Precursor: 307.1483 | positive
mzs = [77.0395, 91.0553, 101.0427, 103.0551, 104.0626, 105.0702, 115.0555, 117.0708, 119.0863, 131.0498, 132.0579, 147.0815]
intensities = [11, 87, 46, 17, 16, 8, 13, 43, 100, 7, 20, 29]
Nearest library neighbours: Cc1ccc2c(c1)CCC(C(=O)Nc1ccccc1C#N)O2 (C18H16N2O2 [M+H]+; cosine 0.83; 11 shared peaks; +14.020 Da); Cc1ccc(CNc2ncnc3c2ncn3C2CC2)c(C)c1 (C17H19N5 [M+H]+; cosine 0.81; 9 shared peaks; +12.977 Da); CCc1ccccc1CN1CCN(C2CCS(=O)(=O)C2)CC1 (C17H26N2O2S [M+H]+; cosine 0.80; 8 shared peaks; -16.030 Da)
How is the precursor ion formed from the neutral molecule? [M+H]+
Composition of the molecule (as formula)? C16H22N2O2S
Fragment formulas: 147.0815 C10H11O+; 119.0863 C9H11+; 117.0708 C9H9+; 101.0427 C5H9S+; 91.0553 C7H7+
Peaks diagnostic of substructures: 91.0553 = benzyl/tropylium, 77.0395 = phenyl
Tentative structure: Cc1cccc2c1OCCC2NC(=O)NCC1CCCS1
Name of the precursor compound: 1-[(4R)-8-methyl-3,4-dihydro-2H-1-benzopyran-4-yl]-3-[(thiolan-2-yl)methyl]urea
Instrument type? Bruker timsTOF Pro 2
CE: 60 eV
Collision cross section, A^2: 170.1
